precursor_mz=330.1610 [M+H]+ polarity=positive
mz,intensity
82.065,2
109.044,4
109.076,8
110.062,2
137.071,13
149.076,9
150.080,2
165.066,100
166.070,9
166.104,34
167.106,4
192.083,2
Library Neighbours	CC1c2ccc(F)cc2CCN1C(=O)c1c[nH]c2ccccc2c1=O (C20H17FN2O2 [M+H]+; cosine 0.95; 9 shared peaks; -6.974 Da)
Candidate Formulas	C11H28N3O4PS (-0.3 ppm), C18H20FN3O2 (-0.7 ppm), C13H23F4N3S (-3.5 ppm), C12H27NO7S (+8.8 ppm), C14H26ClF2NO3 (-9.7 ppm); 41 CHNOPSFCl formulas within 10 ppm
Formula	C18H20FN3O2
Precursor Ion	C18H21FN3O2+
Diagnostic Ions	109.044 = fluorobenzyl
Smiles	c1(C)ccn(C)c(=O)c1NC(=O)N1CCc2cccc(F)c2C1C
Instrument	Bruker timsTOF Pro 2
Collision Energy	20/40/60 eV combined
Ccs	175.1
